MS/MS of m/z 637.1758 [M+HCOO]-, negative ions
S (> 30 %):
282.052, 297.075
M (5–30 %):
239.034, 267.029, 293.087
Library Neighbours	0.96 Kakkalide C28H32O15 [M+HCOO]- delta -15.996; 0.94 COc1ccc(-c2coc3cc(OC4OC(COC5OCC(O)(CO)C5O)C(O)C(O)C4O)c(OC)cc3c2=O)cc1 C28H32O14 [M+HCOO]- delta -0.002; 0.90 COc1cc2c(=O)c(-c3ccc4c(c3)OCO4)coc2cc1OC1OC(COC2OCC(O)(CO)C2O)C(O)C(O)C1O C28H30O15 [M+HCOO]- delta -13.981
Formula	C28H32O14
Fragments	297.075 C17H13O5-; 293.087 C11H17O9-; 282.052 C16H10O5-
Np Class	Shikimates and Phenylpropanoids > Isoflavonoids
Smiles	COc1ccc(-c2coc3c(OC)c(OC4OC(COC5OCC(O)(CO)C5O)C(O)C(O)C4O)ccc3c2=O)cc1
Main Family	Rutaceae
Instrument	Orbitrap ID-X
Collision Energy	stepped or merged NCE 15/20/60
